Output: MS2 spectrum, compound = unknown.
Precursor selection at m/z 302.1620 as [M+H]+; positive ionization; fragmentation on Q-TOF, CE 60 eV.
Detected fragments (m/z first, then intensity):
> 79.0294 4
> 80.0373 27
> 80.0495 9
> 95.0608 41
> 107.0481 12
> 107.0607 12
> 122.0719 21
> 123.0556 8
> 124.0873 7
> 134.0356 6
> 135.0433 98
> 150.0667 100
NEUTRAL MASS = 301.1539
PRECURSOR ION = C15H20N5O2+
FORMULA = C15H19N5O2
GROUPS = amide; pyrazole; pyrimidine
SMILES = CCc1ncc(NC(=O)C2CCOC2c2cnn(C)c2)cn1
